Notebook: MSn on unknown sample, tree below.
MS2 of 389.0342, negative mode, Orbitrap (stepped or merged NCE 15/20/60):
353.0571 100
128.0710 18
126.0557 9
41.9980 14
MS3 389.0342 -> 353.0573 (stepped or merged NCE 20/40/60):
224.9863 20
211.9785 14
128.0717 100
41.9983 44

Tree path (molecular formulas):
C15H16Cl3N4O2- -(ClH)-> C15H15Cl2N4O2-
{"adduct": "[M+Cl]-", "formula": "C15H16Cl2N4O2", "name": "4-{[(6,7-dichloroquinoxalin-2-yl)amino]methyl}oxane-4-carboxamide", "smiles": "C(Nc1cnc2cc(Cl)c(Cl)cc2n1)C1(C(N)=O)CCOCC1"}
